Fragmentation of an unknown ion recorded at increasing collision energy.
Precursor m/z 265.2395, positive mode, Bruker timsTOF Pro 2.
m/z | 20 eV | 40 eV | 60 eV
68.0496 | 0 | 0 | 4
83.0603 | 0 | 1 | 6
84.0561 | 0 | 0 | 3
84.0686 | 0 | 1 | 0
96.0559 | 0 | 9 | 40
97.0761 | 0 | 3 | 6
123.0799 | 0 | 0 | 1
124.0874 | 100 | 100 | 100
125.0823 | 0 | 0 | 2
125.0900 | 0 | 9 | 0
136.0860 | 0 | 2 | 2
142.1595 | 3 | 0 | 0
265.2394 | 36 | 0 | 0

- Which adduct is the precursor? [M+H]+
- Provide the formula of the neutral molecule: C15H28N4
- Structure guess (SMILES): CC(C)C(CNCCc1nnc2n1CCC2)C(C)C
